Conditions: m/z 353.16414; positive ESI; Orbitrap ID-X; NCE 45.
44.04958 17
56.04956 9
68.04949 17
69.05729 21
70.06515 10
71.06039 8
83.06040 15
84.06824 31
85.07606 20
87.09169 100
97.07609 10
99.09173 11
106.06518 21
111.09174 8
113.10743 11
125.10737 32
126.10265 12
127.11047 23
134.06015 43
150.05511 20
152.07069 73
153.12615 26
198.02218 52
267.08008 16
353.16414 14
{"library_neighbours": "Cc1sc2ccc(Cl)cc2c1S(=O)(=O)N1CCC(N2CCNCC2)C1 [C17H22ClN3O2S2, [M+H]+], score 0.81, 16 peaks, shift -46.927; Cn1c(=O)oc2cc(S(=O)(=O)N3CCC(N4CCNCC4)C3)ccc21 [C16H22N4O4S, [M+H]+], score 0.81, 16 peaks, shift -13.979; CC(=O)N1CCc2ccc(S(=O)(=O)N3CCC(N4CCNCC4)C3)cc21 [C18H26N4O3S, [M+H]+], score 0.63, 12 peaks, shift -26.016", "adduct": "[M+H]+", "candidate_formulas": "C16H24N4O3S (-0.1 ppm), C14H18F2N8O (-0.9 ppm), C11H25ClN8OS (+2.3 ppm), C17H17FN8 (+2.4 ppm), C17H25N2O4P (+4.7 ppm); 27 CHNOPSFCl formulas within 5 ppm", "formula": "C16H24N4O3S", "smiles": "c1(C)ccc(S(=O)(=O)N2CCC(N3CCNCC3)C2)cc1C(N)=O"}
